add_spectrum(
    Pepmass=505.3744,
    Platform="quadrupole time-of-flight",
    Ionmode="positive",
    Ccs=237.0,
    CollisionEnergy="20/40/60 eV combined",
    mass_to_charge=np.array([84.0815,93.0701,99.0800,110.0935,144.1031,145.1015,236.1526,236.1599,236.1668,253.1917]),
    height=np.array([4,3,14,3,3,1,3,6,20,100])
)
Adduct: [2M+H]+
Neutral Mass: 252.1838
Formula: C14H24N2O2
Fragments: 253.1917 C14H25N2O2+, 236.1668 C14H22NO2+, 236.1526 C13H20N2O2+, 99.0800 C6H11O+, 84.0815 C5H10N+
Diagnostic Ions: 84.0815 = tetrahydropyridinium (piperidine type)
Groups: amide; secondary amine; piperidine; pyrrolidine
Smiles: CC1CC(C)C(C(=O)NC2CC3CCC(C2)N3)O1
